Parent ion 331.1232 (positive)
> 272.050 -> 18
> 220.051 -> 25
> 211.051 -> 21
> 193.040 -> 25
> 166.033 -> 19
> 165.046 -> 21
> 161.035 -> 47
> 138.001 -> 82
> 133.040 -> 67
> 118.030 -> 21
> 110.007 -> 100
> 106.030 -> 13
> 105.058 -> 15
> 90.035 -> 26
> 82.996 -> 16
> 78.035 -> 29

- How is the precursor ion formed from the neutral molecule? [M+H]+
- Which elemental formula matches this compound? C16H18N4O2S
- RDBE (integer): 10
- What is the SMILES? c1(NC(=O)NC)cccc(NC(=O)c2ccc(SCC)nc2)c1
- MS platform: Bruker timsTOF Pro 2
- Collision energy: 60 eV
- Collision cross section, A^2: 173.9
